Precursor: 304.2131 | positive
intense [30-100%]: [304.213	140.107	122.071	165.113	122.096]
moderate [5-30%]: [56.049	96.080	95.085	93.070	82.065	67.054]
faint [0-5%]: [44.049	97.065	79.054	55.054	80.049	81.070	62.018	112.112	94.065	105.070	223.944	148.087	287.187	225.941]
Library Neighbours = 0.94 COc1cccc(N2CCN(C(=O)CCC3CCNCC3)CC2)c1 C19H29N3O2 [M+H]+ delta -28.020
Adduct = [M+H]+
Formula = C16H25N5O
Smiles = O=C(CCC1CCNCC1)N1CCN(c2cnccn2)CC1
Instrument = Orbitrap ID-X
Collision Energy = merged NCE 20/30/60
